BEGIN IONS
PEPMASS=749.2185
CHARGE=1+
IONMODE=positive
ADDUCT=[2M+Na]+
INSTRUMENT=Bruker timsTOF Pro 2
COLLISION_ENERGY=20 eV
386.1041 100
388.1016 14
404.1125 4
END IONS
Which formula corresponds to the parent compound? C18H19ClFN3O2. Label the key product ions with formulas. 386.1041 C18H19ClFN3NaO2+. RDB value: 10.
